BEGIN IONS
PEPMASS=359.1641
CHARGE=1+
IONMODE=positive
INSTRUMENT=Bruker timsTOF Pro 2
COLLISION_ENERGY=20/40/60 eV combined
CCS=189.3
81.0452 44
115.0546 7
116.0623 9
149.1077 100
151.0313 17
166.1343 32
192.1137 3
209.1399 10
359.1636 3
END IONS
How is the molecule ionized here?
[M+H]+
Neutral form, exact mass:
358.1560
What's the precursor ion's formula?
C19H24ClN4O+
The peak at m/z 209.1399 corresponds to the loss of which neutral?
C9H7Cl
MolecularFormula:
C19H23ClN4O
Structure, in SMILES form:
O=C(NCc1ccn(C2CCCC2)n1)NC1CCc2c(Cl)cccc21
